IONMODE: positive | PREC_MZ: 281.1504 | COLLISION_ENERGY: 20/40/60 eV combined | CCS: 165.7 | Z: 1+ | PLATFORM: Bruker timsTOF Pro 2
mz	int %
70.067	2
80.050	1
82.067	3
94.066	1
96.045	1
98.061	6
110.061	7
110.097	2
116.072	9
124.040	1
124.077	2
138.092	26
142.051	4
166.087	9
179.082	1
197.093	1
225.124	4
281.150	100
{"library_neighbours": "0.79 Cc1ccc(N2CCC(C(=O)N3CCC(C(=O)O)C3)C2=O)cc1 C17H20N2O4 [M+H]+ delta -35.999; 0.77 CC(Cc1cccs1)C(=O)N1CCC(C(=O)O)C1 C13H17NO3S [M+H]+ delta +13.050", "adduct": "[M+H]+", "formula": "C14H20N2O4", "diagnostic_ions": "70.067 = pyrrolinium (proline/pyrrolidine immonium)", "smiles": "CCc1noc(CC)c1CC(=O)N1CCC(C(=O)O)C1"}
